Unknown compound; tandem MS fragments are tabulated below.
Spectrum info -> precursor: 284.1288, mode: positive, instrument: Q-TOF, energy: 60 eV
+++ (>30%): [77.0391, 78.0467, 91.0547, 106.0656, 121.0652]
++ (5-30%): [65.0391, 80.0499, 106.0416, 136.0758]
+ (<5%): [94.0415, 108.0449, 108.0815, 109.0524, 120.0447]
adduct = [M+H]+
neutral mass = 283.1208
precursor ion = C17H18NO3+
formula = C17H17NO3
rdbe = 10
name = 1-(3,4-dihydro-2H-1,4-benzoxazin-4-yl)-2-(3-methoxyphenyl)ethan-1-one
smiles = COc1cccc(CC(=O)N2CCOc3ccccc32)c1
